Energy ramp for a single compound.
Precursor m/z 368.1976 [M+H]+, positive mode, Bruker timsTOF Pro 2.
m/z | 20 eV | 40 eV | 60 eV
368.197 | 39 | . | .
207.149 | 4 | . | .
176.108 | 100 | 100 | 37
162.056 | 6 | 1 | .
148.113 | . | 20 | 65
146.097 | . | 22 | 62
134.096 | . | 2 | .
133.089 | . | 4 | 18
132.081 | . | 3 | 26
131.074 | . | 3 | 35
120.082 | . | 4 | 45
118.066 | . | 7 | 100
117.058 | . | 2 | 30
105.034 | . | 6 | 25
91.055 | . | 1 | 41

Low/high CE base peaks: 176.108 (C11H14NO+) / 118.066 (C8H8N+).
fragments	176.108 C11H14NO+, 148.113 C10H14N+, 146.097 C10H12N+, 133.089 C9H11N+, 132.081 C9H10N+, 131.074 C9H9N+, 120.082 C8H10N+, 118.066 C8H8N+
formula	C21H25N3O3
smiles	CN(Cc1ccccc1N1CCOCC1)C(=O)CNC(=O)c1ccccc1
